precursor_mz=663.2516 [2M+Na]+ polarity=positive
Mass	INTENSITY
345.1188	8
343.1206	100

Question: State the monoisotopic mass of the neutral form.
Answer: 320.1307
Question: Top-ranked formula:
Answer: C15H20N4O2S
Question: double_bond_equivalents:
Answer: 8
Question: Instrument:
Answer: Bruker timsTOF Pro 2
Question: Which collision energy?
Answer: 20 eV
Question: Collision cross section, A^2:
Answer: 251.9
